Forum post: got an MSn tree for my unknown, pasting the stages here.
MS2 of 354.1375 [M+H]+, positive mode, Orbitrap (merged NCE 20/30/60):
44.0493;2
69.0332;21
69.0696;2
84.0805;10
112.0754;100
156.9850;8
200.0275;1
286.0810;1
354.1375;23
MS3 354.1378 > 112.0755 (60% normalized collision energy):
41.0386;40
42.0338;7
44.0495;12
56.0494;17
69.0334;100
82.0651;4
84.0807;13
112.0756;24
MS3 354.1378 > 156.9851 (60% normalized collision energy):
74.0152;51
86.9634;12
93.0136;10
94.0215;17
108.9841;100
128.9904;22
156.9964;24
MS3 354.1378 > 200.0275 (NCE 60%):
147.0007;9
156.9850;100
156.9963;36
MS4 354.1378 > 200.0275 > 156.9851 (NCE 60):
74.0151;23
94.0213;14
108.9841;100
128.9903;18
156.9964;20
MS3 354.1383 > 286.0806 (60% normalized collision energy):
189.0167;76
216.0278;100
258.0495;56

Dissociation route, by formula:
C17H22ClFN3O2+ -(C11H12ClFN2O)-> C6H10NO+
C17H22ClFN3O2+ -(C10H19N3O)-> C7H3ClFO+
C17H22ClFN3O2+ -(C8H14N2O)-> C9H8ClFNO+ -(C2H5N)-> C7H3ClFO+
Question: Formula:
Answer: C17H21ClFN3O2
Question: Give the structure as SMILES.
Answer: O=C1CCCN1CCN1CCN(C(=O)c2ccc(Cl)cc2F)CC1
